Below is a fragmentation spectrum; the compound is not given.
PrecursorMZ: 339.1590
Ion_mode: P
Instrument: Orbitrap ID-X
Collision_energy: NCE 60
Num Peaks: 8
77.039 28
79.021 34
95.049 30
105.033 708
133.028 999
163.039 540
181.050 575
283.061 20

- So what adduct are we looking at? [M+H]+
- Label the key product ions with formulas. 163.039 C9H7O3+; 133.028 C8H5O2+; 105.033 C7H5O+; 95.049 C6H7O+
- Label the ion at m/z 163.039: C9H7O3+
- What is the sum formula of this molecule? C21H22O4
- Functional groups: ketone; phenol; methoxy; benzene ring; prenyl
- What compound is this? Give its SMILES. COc1ccc(C(=O)C=Cc2ccc(O)cc2)c(O)c1CC=C(C)C
- Best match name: 4-Hydroxyderricin
- Natural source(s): Angelica keiskei, Angelica archangelica
